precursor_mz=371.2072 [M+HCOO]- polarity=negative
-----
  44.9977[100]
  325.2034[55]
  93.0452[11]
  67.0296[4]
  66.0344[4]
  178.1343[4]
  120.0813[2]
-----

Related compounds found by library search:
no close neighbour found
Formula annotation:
C19H26N4O
Annotate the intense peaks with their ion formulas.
325.2034 C19H25N4O-; 93.0452 C5H5N2-; 67.0296 C3H3N2-
Q: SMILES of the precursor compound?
Cc1cccc(C)c1NC(=O)c1cnn(CCN2CCCCC2)c1
Instrument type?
Orbitrap ID-X
Which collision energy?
merged NCE 15/20/60
